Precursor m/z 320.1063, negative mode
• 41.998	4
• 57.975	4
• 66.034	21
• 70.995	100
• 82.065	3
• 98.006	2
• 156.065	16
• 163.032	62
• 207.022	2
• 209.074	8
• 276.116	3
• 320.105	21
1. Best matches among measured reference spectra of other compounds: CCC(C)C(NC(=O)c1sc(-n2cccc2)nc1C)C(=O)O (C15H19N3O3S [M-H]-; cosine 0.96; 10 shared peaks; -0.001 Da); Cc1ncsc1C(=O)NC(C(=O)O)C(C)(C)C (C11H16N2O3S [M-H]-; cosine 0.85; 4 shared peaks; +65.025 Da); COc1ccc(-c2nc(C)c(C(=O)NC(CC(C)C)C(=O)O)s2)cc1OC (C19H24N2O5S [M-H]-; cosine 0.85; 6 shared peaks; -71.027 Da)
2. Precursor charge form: [M-H]-
3. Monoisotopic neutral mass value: 321.1147
4. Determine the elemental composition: C15H19N3O3S
5. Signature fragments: 41.998 = cyanate
6. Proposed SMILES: Cc1nc(-n2cccc2)sc1C(=O)NC(CC(C)C)C(=O)O
7. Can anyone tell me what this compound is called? EiM08-09945
8. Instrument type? Orbitrap ID-X
9. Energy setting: NCE 20/30/60 merged
